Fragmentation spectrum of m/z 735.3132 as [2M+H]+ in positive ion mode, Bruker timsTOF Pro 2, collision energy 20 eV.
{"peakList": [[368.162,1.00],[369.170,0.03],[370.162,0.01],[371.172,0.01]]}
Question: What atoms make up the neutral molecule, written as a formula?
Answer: C20H21N3O4
Question: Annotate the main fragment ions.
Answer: 368.162 C20H22N3O4+
